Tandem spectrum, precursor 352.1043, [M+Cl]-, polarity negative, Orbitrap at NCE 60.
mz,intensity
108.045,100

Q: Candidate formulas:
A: C12H15N9O2 (+0.1 ppm), C14H18F3N3O2 (-0.7 ppm), C9H16FN9O3 (-3.5 ppm), C7H15F4N9O (+4.2 ppm), C11H19N5O6 (+4.3 ppm); 20 CHNOPSFCl formulas within 5 ppm
Q: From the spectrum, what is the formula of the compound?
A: C14H18F3N3O2
Q: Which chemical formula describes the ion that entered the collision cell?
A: C14H18ClF3N3O2-
Q: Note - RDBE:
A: 6
